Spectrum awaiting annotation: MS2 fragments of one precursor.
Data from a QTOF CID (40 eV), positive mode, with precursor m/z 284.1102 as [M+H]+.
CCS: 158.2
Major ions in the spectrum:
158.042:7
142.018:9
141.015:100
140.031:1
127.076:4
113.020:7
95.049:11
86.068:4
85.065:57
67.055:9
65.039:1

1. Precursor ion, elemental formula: C14H16F2NO3+
2. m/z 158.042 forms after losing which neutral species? C7H10O2
3. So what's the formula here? C14H15F2NO3
4. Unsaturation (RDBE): 7
5. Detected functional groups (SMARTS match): ester, amide, methoxy, benzene ring, aryl fluoride
6. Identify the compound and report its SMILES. COC(=O)CC(NC(=O)c1ccc(F)cc1F)C1CC1
